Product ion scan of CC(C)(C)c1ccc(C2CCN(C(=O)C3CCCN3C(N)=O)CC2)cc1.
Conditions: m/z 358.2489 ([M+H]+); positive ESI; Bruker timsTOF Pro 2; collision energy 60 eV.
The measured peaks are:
Strong [30-100%]: 70.0661 [C4H8N+] / 147.1175 [C11H15+]
Medium [5-30%]: 84.0817 [C5H10N+] / 105.0705 [C8H9+] / 113.0716 [C5H9N2O+] / 117.0705 [C9H9+] / 119.0865 [C9H11+] / 125.0715 [C6H9N2O+] / 132.0939 [C10H12+] / 143.0867 [C11H11+] / 145.1016 [C11H13+] / 162.1286 [C11H16N+] / 218.1908 [C15H24N+]
Weak [0-5%]: 91.0548 [C7H7+] / 159.1178 [C12H15+] / 216.1757 [C15H22N+]
Collision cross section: 201.3
